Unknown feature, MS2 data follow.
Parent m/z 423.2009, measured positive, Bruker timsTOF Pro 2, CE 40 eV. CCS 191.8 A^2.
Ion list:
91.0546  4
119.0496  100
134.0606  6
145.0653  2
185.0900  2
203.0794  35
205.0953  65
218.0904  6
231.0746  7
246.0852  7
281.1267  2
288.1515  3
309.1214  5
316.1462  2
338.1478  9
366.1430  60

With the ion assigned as [M+H]+, the free molecule has mass 423.2009 - 1.0073 = 422.1936.
Mass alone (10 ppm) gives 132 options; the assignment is C21H25F3N4O2, error +1.6 ppm, RDBE 10.
Diagnostic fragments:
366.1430 C18H19F3N3O2+, loss of C3H7N
338.1478 C17H19F3N3O+, loss of C4H7NO
309.1214 C16H16F3N2O+, loss of C5H10N2O
246.0852 C10H11F3N3O+, loss of C11H15NO
231.0746 C10H10F3N2O+, loss of C11H16N2O
218.0904 C9H11F3N3+, loss of C12H15NO2
205.0953 C9H12F3N2+, loss of C12H14N2O2
203.0794 C9H10F3N2+, loss of C12H16N2O2
119.0496 C8H7O+, loss of C13H19F3N4O
Formula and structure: C21H25F3N4O2; FC(F)(F)Cn1nc(C)c(C(C)C(=O)NCc2cccc(C(=O)NC3CC3)c2)c1C
